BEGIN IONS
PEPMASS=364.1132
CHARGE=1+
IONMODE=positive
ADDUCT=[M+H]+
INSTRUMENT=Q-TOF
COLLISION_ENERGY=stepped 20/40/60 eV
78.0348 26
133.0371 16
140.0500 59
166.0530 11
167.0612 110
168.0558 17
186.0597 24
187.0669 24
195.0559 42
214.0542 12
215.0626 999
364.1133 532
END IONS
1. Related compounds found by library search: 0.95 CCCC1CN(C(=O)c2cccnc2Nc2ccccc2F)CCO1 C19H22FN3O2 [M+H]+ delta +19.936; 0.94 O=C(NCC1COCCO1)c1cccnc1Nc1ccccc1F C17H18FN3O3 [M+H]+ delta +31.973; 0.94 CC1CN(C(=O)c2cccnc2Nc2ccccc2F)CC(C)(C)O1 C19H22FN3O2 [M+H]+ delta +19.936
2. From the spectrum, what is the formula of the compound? C17H18FN3O3S
3. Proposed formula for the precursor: C17H19FN3O3S+
4. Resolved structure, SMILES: c1ccc(Nc2ncccc2C(=O)NCC2CCS(=O)(=O)C2)c(F)c1
